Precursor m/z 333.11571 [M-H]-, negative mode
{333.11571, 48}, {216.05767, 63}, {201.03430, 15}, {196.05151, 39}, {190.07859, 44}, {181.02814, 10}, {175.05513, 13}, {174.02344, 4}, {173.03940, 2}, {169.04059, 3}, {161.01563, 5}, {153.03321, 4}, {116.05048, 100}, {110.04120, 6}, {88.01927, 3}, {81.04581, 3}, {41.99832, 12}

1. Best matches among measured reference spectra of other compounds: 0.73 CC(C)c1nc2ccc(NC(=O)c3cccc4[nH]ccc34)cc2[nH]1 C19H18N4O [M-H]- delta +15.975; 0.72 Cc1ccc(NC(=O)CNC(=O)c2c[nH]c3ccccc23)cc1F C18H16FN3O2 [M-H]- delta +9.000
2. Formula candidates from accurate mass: C19H15FN4O (0.0 ppm), C13H22F4O3S (+1.2 ppm), C22H14N4 (+3.4 ppm), C16H16F2N4O2 (-3.4 ppm), C15H24Cl2N2O2 (+4.5 ppm); 35 CHNOPSFCl formulas within 5 ppm
3. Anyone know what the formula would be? C19H15FN4O
4. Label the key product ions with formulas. 216.05767 C11H7FN3O-; 190.07859 C10H9FN3-; 116.05048 C8H6N-
5. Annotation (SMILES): Cc1c(C#N)cccc1C(=O)Nc1ccc(-n2ccnc2C)c(F)c1
6. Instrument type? Orbitrap ID-X, MSn scans merged into one pseudo-MS2
7. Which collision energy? merged NCE 20/40/45/60
